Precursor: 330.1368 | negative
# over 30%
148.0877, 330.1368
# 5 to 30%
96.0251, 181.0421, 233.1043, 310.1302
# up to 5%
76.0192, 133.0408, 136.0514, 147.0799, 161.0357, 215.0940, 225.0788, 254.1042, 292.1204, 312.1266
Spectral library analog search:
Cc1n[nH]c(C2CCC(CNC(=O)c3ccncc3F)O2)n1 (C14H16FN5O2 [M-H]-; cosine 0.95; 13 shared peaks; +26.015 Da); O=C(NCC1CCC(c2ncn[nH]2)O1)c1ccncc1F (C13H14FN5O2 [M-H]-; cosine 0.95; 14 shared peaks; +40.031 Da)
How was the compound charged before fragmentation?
[M-H]-
Determine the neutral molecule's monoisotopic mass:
331.1445
Give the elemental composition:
C16H18FN5O2
Can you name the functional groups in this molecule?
amide; pyridine; aryl fluoride
Can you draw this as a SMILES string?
n1ccc(C(=O)NCC2CCC(c3nc(C4CC4)n[nH]3)O2)c(F)c1
Instrument:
Bruker timsTOF Pro 2
Collision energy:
20/40/60 eV combined
Collision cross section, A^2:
176.8
